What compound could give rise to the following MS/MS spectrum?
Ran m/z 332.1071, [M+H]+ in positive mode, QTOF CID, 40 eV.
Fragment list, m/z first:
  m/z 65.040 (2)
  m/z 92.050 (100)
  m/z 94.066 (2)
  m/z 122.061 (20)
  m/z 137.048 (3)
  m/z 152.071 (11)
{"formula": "C16H17N3O3S", "smiles": "CCc1cc2c(=O)n(Cc3nccc(OC)c3OC)cnc2s1"}
